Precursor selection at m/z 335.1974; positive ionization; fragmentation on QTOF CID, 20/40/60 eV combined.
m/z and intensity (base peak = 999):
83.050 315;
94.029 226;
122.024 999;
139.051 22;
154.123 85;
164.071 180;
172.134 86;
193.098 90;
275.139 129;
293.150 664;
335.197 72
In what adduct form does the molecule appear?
[M+H]+
Formulas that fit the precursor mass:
C11H26N8O2S (+0.5 ppm), C18H26N2O4 (+2.6 ppm), C16H23FN6O (-4.8 ppm), C8H25ClF2N10 (-5.7 ppm); 29 CHNOPSFCl formulas within 10 ppm
What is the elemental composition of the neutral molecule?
C18H26N2O4
Peak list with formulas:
293.150 C15H21N2O4+; 122.024 C6H4NO2+; 83.050 C5H7O+
Notes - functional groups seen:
amide; pyridine; morpholine
Identify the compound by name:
7-ethyl-9-[2-(propan-2-yloxy)pyridine-3-carbonyl]-2,6-dioxa-9-azaspiro[4.5]decane
Annotated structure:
C(C)(C)Oc1ncccc1C(=O)N1CC(CC)OC2(CCOC2)C1
